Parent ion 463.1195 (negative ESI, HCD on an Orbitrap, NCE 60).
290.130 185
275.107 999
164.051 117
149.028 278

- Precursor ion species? [M+HCOO]-
- Formulas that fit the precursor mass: C21H18N6O2S (+0.2 ppm), C19H12F2N10 (-0.4 ppm), C19H27ClO6S (-0.9 ppm), C20H20ClFN4O3 (+1.2 ppm), C11H25ClFN8O2PS (-4.4 ppm); 105 CHNOPSFCl formulas within 5 ppm
- What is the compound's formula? C20H20ClFN4O3
- Exercise: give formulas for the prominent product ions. 290.130 C15H17FN3O2-, 164.051 C9H7FNO-
- Total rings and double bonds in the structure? 12
- Write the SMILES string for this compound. COc1ccc(F)c2[nH]c(C(=O)NC3CCN(C(=O)c4cc(Cl)c[nH]4)CC3)cc12
- Exam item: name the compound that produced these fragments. N-[1-(4-chloro-1H-pyrrole-2-carbonyl)piperidin-4-yl]-7-fluoro-4-methoxy-1H-indole-2-carboxamide
